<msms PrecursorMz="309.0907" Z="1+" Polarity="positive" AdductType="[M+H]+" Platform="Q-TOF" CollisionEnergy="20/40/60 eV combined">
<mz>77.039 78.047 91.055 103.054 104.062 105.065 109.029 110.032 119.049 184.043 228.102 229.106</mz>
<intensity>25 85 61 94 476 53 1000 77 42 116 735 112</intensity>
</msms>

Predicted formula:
C14H16N2O4S
What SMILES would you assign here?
Cc1occc1C(=O)NCc1ccc(CS(N)(=O)=O)cc1
